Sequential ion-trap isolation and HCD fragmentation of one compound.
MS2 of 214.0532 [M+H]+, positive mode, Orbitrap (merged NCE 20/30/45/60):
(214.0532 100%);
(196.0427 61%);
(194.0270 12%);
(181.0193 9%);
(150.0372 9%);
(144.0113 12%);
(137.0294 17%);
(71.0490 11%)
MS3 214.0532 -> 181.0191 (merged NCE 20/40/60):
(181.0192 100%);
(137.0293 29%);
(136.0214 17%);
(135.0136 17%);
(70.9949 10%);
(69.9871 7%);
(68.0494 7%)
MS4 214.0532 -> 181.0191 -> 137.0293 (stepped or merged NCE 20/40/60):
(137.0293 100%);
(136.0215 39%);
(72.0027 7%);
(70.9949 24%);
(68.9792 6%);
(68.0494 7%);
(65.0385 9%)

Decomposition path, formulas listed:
C9H12NO3S+ -(CH5O)-> C8H7NO2S+ -(CO2)-> C7H7NS+
{"formula": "C9H11NO3S", "smiles": "Cc1nc(C2CCCO2)sc1C(=O)O"}
